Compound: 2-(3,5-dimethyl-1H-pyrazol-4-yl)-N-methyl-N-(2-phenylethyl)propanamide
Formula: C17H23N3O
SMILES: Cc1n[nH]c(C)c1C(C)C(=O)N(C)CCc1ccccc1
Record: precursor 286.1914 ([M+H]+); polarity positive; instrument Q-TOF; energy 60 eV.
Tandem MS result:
67.042 : 24 = C4H5N+, 68.050 : 58 = C4H6N+, 77.039 : 184 = C6H5+, 79.055 : 183 = C6H7+, 80.050 : 65 = C5H6N+, 81.058 : 32 = C5H7N+, 82.066 : 227 = C5H8N+, 83.073 : 127 = C5H9N+, 94.066 : 22 = C6H8N+, 95.061 : 31 = C5H7N2+, 97.076 : 63 = C5H9N2+, 103.055 : 171 = C8H7+, 105.070 : 297 = C8H9+, 108.068 : 43 = C6H8N2+, 109.076 : 86 = C6H9N2+, 123.092 : 1000 = C7H11N2+
